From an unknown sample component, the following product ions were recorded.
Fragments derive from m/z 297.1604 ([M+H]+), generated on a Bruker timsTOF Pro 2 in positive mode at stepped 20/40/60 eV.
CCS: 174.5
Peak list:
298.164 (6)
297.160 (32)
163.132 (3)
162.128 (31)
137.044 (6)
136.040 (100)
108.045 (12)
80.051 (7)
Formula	C18H20N2O2
Smiles	c1cccc(C2CCN(C(=O)c3ccc(C)[nH]c3=O)CC2)c1
